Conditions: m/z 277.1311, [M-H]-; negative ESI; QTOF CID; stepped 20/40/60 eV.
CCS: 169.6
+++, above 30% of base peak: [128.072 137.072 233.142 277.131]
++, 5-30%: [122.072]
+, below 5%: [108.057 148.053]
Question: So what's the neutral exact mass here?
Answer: 278.1379
Question: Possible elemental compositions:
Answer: C13H18N4O3 (+1.7 ppm), C11H20F2N4S (+2.5 ppm), C8H19ClN8O (+4.8 ppm), C12H22O7 (+6.6 ppm), C11H15FN8 (-7.2 ppm); 12 CHNOPSFCl formulas within 10 ppm
Question: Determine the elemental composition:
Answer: C13H18N4O3
Question: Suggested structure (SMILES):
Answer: O=C(O)C1CCCN(C(=O)Cn2cc(C3CC3)nn2)C1
